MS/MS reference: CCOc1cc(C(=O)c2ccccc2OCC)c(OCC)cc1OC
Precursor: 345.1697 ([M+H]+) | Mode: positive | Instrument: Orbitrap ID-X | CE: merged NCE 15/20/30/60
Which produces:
55.0176 Th / 0.023;
65.0383 Th / 0.022 = C5H5+;
91.0539 Th / 0.048 = C7H7+;
93.0695 Th / 0.087 = C7H9+;
95.0488 Th / 0.022 = C6H7O+;
103.0539 Th / 0.069 = C8H7+;
107.0488 Th / 0.033 = C7H7O+;
111.0437 Th / 0.044;
121.0281 Th / 0.299 = C7H5O2+;
121.0644 Th / 0.267 = C8H9O+;
131.0488 Th / 0.084 = C9H7O+;
135.0437 Th / 0.025 = C8H7O2+;
149.0594 Th / 1.000 = C9H9O2+;
167.0337 Th / 0.142;
167.0699 Th / 0.021 = C9H11O3+;
195.0650 Th / 0.065 = C10H11O4+;
223.0965 Th / 0.270 = C12H15O4+;
345.1688 Th / 0.159 = C20H25O5+
